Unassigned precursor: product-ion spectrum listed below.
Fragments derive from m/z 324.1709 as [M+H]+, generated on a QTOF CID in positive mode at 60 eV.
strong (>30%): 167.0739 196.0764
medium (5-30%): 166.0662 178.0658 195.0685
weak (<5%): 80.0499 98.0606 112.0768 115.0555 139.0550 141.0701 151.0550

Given [M+H]+, one obtains M = 324.1709 - 1.0073 = 323.1636 Da.
Of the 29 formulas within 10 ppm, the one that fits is C19H21N3O2 (+0.8 ppm, RDBE 11).
Fragment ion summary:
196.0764 C13H10NO+, loss of C6H12N2O
195.0685 C13H9NO+, loss of C6H13N2O
178.0658 C13H8N+, loss of C6H14N2O2
167.0739 C12H9N+, loss of C7H13N2O2
166.0662 C12H8N+, loss of C7H14N2O2
151.0550 C12H7+, loss of C7H15N3O2
The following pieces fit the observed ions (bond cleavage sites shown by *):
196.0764 *C(=O)c1ccccc1Nc1ccccc1
195.0685 *C(=O)c1ccccc1Nc1ccccc1
167.0739 *c1ccccc1Nc1ccccc1
166.0662 *c1ccccc1Nc1ccccc1
Compound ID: N-{5-oxa-2-azaspiro[3.4]octan-7-yl}-2-(phenylamino)benzamide; molecular formula C19H21N3O2; SMILES O=C(NC1COC2(CNC2)C1)c1ccccc1Nc1ccccc1
